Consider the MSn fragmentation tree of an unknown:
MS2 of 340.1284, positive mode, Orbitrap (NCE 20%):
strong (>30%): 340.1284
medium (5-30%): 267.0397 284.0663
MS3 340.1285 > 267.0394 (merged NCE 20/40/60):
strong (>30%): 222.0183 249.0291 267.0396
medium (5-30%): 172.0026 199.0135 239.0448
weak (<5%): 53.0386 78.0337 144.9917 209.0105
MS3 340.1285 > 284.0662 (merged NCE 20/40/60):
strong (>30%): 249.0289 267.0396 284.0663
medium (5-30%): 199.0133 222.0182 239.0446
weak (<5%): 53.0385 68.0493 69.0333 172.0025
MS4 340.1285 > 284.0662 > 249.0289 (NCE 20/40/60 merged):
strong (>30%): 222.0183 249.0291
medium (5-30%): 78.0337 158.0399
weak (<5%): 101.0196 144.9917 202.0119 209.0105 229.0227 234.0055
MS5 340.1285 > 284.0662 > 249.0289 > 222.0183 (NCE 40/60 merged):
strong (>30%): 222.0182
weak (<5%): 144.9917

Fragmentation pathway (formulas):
C16H20F2N3OS+ -(C4H11N)-> C12H9F2N2OS+
C16H20F2N3OS+ -(C4H8)-> C12H12F2N3OS+ -(H5NO)-> C12H7F2N2S+ -(CHN)-> C11H6F2NS+
ADDUCT: [M+H]+
FORMULA: C16H19F2N3OS
SMILES: CC(C)(C)NC(=O)C1CCN(c2nc3c(F)cc(F)cc3s2)C1
